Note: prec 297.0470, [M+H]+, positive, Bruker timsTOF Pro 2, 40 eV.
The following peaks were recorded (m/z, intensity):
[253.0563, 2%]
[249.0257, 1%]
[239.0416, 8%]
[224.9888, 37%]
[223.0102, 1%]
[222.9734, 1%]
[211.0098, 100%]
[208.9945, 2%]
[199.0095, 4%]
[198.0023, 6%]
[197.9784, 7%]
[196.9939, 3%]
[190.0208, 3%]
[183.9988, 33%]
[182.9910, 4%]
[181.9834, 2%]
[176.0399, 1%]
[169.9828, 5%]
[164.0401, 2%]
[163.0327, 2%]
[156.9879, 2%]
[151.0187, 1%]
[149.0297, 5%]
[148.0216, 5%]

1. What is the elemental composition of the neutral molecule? C13H13ClN2O2S
2. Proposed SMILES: Cc1ccc(Cl)c2sc(NC(=O)C3(C)COC3)nc12
